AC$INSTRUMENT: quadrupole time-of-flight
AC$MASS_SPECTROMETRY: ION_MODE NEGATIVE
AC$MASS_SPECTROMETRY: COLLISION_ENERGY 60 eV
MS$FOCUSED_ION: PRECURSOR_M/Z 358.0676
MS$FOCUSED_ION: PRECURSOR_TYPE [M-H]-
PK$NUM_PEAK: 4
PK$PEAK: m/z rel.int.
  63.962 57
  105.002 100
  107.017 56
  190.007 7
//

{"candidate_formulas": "C16H19ClFNO3S (-2.6 ppm), C14H19Cl2N5S (+2.9 ppm), C16H17Cl2F2N3 (-5.2 ppm), C11H14ClF4N5O2 (-6.5 ppm), C12H18ClF3N3O2P (-7.9 ppm); 118 CHNOPSFCl formulas within 10 ppm", "formula": "C16H19ClFNO3S", "fragments": "107.017 C3H7O2S-; 105.002 C3H5O2S-; 63.962 O2S-", "smiles": "CC(C)(C(=O)NC1CC1c1c(F)cccc1Cl)S(=O)(=O)C1CC1", "name": "N-[2-(2-chloro-6-fluorophenyl)cyclopropyl]-2-(cyclopropanesulfonyl)-2-methylpropanamide"}
